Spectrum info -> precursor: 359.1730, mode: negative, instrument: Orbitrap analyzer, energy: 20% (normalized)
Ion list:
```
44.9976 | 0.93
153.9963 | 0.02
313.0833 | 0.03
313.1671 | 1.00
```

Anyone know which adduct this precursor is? [M+HCOO]-. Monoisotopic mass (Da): 314.1743. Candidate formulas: C17H22N4O2 (+1.7 ppm), C17H30OS2 (+3.1 ppm), C15H27N2O3P (-3.6 ppm); 14 CHNOPSFCl formulas within 5 ppm. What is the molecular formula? C17H22N4O2. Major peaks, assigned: 313.1671 C17H21N4O2-. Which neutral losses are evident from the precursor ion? CH2O2 (formic acid from the adduct) to 313.1671. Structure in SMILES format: CCC(C)C(CO)NC(=O)c1cccc(Nc2ncccn2)c1.
